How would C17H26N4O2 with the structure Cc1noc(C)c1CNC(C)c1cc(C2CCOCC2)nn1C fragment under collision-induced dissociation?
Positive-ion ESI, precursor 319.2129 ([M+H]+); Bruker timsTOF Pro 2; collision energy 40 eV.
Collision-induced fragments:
#1 68.0503 = 7
#2 83.0611 = 13
#3 93.0585 = 4
#4 94.0652 = 5
#5 95.0612 = 58
#6 108.0814 = 23
#7 109.0776 = 34
#8 110.0606 = 45
#9 121.0766 = 13
#10 122.0970 = 7
#11 123.0919 = 8
#12 133.0769 = 5
#13 134.0840 = 8
#14 134.0970 = 6
#15 137.1079 = 72
#16 149.1078 = 100
#17 152.1077 = 28
#18 165.1028 = 10
#19 167.1184 = 73
#20 193.1341 = 24
CCS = 171.5
